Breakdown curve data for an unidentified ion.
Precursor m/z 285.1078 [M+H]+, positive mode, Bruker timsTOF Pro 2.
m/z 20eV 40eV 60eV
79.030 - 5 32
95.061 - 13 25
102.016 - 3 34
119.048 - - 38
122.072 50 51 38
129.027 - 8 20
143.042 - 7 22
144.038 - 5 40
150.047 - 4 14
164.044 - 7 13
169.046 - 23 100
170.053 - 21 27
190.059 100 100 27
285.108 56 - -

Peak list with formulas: 190.059 C7H7F3N3+, 170.053 C7H6F2N3+, 164.044 C5H5F3N3+, 150.047 C7H5FN3+, 144.038 C5H4F2N3+, 143.042 C6H5F2N2+, 129.027 C5H3F2N2+, 122.072 C6H8N3+. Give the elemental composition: C11H11F3N6. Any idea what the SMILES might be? FC(F)(F)c1ccnc(NCCNc2cnccn2)n1. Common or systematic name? N1-(pyrazin-2-yl)-N2-[4-(trifluoromethyl)pyrimidin-2-yl]ethane-1,2-diamine.
